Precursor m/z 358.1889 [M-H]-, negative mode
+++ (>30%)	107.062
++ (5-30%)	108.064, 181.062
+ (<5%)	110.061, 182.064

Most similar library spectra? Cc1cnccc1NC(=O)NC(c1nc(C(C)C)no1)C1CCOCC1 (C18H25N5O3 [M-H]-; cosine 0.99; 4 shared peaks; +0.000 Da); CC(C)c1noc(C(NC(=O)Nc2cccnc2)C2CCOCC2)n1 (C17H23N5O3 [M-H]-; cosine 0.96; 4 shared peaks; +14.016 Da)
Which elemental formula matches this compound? C18H25N5O3
Which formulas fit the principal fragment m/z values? 110.061 C6H8NO-, 107.062 C6H7N2-
Detected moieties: urea; pyridine
Q: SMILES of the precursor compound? Cc1ccc(NC(=O)NC(c2nc(C(C)C)no2)C2CCOCC2)cn1
Instrument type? Bruker timsTOF Pro 2
Collision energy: 40 eV
Collision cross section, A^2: 199.3
